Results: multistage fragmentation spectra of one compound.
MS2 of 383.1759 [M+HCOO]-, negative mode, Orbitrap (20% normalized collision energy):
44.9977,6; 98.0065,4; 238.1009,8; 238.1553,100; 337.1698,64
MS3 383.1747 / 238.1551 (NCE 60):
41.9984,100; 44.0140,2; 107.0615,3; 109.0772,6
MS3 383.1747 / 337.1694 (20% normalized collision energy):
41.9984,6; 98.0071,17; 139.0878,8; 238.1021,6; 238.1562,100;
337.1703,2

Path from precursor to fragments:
C17H27N4O4S-, minus C5H7NO2S gives C12H20N3O2-
C17H27N4O4S-, minus CH2O2 gives C16H25N4O2S-
FORMULA	C16H26N4O2S
SMILES	CC(C)(C)NC(=O)N1CCC(CNC(=O)Nc2cccs2)CC1
